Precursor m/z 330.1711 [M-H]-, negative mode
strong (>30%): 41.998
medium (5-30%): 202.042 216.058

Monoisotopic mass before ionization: 331.1784. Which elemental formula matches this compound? C19H25NO4. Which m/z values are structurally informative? 41.998 = cyanate. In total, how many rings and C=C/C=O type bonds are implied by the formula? 8. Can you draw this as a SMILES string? CC(C)c1ccccc1C(=O)NC1CCOC2(C1)CC(C(=O)O)C2. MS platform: Orbitrap ID-X. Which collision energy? NCE 60%.
